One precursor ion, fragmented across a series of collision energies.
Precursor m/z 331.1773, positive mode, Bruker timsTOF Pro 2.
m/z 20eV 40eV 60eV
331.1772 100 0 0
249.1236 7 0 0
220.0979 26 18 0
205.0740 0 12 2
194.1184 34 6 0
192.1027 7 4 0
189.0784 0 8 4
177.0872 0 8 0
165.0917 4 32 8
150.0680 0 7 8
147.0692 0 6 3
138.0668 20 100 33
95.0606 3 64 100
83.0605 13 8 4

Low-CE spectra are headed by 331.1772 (C17H23N4O3+); high-CE spectra are headed by 95.0606 (C5H7N2+).
What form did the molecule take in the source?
[M+H]+
Elemental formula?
C17H22N4O3
Predicted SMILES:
COc1cc2c(cc1OC)CN(C(=O)NCc1ccnn1C)CC2
